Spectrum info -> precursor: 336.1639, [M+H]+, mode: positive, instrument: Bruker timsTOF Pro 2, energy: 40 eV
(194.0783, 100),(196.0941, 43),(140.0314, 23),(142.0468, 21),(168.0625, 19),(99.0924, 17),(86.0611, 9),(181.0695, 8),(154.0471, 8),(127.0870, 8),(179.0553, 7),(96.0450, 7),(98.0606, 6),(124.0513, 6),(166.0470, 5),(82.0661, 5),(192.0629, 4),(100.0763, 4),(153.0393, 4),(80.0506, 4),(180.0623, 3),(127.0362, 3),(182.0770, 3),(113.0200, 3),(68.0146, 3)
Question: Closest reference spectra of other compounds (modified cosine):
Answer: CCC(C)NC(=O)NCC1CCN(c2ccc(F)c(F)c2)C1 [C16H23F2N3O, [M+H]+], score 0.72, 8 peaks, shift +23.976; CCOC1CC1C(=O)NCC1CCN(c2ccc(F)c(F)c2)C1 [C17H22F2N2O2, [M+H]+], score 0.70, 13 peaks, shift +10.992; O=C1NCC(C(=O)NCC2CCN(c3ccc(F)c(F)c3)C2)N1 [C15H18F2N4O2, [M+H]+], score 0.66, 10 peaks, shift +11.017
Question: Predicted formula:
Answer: C16H19F2N5O
Question: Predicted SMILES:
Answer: c1c(N2CCC(CNC(=O)c3cn(CC)nn3)C2)ccc(F)c1F
